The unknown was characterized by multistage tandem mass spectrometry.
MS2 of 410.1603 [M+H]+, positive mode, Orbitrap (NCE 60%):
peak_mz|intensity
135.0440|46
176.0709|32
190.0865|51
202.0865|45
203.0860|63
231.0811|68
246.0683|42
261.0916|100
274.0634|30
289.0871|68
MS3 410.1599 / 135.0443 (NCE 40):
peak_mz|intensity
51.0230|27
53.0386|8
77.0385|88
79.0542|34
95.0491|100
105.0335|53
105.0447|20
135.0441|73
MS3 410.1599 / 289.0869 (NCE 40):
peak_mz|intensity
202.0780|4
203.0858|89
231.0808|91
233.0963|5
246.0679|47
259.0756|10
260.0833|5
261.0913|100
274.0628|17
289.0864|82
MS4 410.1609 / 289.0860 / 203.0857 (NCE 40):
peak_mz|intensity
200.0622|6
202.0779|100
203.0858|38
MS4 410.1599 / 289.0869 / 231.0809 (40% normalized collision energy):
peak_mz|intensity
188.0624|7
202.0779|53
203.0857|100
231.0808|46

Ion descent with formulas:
C23H24NO6+, minus C15H17NO4 gives C8H7O2+
C23H24NO6+, minus C4H11NO3 gives C19H13O3+, minus C2H2O2 gives C17H11O+
FORMULA	C23H23NO6
SMILES	CC(=O)OC1Cc2cc3c(cc2C2N(C)Cc4c(ccc5c4OCO5)C12C)OCO3
NAME	Acetylcorynoline
REPORTED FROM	Corydalis incisa, Corydalis conspersa, among others
